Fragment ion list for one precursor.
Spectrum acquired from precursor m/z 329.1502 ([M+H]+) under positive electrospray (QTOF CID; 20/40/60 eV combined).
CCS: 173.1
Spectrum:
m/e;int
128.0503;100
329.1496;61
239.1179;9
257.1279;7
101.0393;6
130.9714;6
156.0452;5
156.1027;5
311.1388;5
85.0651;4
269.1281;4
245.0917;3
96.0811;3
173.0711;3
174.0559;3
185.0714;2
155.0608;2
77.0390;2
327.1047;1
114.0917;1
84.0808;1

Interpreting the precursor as [M+H]+ gives M = 329.1502 - 1.0073, i.e. 328.1429 Da.
Q: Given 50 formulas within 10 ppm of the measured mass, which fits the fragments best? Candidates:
C11H20N8O2S -0.2 ppm, 85%
C18H20N2O4 +1.9 ppm, 96%
C12H21N6O3P +5.0 ppm, 90%
C16H17FN6O -5.7 ppm, 91%
C11H17FN8O3 +6.6 ppm, 90%
C18H20N2O4 accounts for the largest share of fragment intensity and is selected (+1.9 ppm, RDBE 10).
Fragments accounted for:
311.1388 C18H19N2O3+, loss of water (H2O)
269.1281 C16H17N2O2+, loss of acetic acid (C2H4O2)
257.1279 C15H17N2O2+, loss of C3H4O2
245.0917 C13H13N2O3+, loss of C5H8O
239.1179 C15H15N2O+, loss of C3H6O3
156.1027 C8H14NO2+, loss of C10H7NO2
156.0452 C10H6NO+, loss of C8H15NO3
128.0503 C9H6N+, loss of C9H15NO4
85.0651 C5H9O+, loss of C13H12N2O3
Substructure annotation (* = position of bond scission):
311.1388 *C(=O)CCN(CC1CCCO1)C(=O)c1nccc2ccccc12
269.1281 *CN(CC1CCCO1)C(=O)c1nccc2ccccc12
257.1279 *N(CC1CCCO1)C(=O)c1nccc2ccccc12
245.0917 *N(CCC(=O)O)C(=O)c1nccc2ccccc12
Compound: O=C(O)CCN(CC1CCCO1)C(=O)c1nccc2ccccc12; Formula: C18H20N2O4
